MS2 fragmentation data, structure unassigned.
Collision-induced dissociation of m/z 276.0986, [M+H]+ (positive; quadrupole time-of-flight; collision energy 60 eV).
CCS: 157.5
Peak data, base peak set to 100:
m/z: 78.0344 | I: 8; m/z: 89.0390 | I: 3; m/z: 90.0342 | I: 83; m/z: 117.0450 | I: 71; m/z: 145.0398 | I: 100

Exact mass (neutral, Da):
275.0906
Identify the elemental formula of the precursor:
C13H14N3O4+
Peak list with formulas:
145.0398 C8H5N2O+; 117.0450 C7H5N2+; 78.0344 C5H4N+
What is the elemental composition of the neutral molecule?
C13H13N3O4
What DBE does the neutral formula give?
9
What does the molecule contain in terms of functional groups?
carboxylic acid, amide, pyridine, morpholine, pyrazole
Q: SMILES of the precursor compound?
O=C(O)C1CN(C(=O)c2cnn3ccccc23)CCO1
